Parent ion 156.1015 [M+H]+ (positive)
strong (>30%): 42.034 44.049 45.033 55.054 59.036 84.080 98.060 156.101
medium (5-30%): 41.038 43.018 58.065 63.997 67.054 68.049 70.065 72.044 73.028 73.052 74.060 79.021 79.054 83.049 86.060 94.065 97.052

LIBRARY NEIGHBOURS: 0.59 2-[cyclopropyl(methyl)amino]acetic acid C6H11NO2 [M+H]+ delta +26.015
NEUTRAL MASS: 155.0946
FORMULA: C8H13NO2
CLASS: Organoheterocyclic compounds > Oxazinanes > Morpholines
NP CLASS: Alkaloids > Ornithine alkaloids > Tropane alkaloids
NAME: Scopine
SMILES: C1(O)CC2C3OC3C(C1)N2C
REPORTED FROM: Datura stramonium, Anthocercis myosotidea
INSTRUMENT: Orbitrap ID-X
COLLISION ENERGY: NCE 60%
